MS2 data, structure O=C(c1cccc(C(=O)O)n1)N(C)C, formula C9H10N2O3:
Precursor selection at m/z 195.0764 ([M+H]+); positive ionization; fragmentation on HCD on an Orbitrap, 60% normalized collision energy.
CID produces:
{"ms2": [[41.038, 14], [51.023, 16], [56.049, 20, "C3H6N+"], [65.038, 13], [66.033, 18], [72.044, 100, "C3H6NO+"], [78.033, 34, "C5H4N+"], [92.049, 17, "C6H6N+"], [94.028, 98, "C5H4NO+"], [96.044, 53, "C5H6NO+"], [104.013, 24, "C6H2NO+"], [140.034, 32]]}
